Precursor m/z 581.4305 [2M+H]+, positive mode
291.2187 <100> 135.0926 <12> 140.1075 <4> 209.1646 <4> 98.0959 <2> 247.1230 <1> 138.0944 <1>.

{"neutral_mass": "290.2107", "formula": "C16H26N4O", "smiles": "CC(=O)N1CCC(CN2CCCC2c2cnn(C)c2)CC1", "name": "1-(4-{[2-(1-methyl-1H-pyrazol-4-yl)pyrrolidin-1-yl]methyl}piperidin-1-yl)ethan-1-one", "instrument": "Bruker timsTOF Pro 2", "collision_energy": "40 eV", "ccs": "229.3"}
